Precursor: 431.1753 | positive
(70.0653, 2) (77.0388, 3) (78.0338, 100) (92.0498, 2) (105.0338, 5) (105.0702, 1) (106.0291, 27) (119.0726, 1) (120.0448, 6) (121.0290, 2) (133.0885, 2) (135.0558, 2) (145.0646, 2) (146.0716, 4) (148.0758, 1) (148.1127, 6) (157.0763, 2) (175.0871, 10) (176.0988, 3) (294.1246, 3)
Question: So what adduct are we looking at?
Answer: [M+H]+
Question: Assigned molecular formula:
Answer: C21H26N4O4S
Question: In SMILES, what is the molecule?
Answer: CCN(CC)C(=O)c1ccc(S(=O)(=O)NC2CCN(C(=O)c3ccccn3)C2)cc1
Question: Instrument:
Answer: Bruker timsTOF Pro 2
Question: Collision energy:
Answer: 60 eV
Question: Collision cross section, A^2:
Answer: 195.5
